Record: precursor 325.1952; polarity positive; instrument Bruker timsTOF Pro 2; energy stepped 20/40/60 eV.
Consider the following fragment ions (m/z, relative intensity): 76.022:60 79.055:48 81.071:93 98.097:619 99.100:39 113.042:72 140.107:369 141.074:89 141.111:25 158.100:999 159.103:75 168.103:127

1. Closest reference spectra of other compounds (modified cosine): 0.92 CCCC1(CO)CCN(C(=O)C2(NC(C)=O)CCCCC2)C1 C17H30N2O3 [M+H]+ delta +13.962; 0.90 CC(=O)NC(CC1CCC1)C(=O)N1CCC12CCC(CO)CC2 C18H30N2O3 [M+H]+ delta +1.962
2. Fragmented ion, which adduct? [M+H]+
3. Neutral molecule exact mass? 324.1871
4. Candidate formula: C17H28N2O2S
5. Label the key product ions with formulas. 158.100 C8H16NS+, 140.107 C8H14NO+, 98.097 C6H12N+
6. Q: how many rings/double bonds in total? 5
7. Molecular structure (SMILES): C1CCCC2SCCN(C(=O)C(CC3CCC3)NC(C)=O)C12
